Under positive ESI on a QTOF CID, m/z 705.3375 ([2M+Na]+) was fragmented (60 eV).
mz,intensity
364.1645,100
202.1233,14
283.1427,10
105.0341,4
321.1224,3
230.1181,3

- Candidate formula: C19H23N3O3
- Which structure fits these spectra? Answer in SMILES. CN(Cc1ccon1)C(=O)C1(C)CCCN(C(=O)c2ccccc2)C1
